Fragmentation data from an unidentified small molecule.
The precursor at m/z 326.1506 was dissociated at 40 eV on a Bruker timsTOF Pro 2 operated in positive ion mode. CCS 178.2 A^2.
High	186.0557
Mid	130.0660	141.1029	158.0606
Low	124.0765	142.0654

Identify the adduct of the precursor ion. [M+H]+. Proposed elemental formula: C18H19N3O3. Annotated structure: Cc1cccc2c(O)c(C(=O)N3CCCC4C(=O)NCC43)cnc12.
